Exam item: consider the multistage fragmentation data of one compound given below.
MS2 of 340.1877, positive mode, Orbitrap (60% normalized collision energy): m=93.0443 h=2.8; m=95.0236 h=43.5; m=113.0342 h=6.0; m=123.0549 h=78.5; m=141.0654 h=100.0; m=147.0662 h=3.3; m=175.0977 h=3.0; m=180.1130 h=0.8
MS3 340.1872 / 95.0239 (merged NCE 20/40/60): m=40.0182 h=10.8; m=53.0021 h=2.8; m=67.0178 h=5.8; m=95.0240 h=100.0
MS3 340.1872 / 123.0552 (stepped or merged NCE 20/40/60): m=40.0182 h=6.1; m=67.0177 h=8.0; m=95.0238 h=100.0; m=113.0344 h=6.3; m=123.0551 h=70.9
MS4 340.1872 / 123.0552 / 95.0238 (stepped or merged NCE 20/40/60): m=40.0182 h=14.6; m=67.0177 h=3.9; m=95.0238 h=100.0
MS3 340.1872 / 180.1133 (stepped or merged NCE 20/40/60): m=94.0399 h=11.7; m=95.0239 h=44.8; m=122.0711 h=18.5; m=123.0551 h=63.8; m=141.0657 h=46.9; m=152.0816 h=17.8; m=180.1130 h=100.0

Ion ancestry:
C17H22N7O+, minus C13H19N5 gives C4H3N2O+
C17H22N7O+, minus C11H15N5 gives C6H7N2O+, minus C2H4 gives C4H3N2O+
C17H22N7O+, minus C8H8N4 gives C9H14N3O+
1. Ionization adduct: [M+H]+
2. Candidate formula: C17H21N7O
3. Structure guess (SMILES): CCn1ccc(C(=O)N2CCCN(c3nnc4ccccn34)CC2)n1
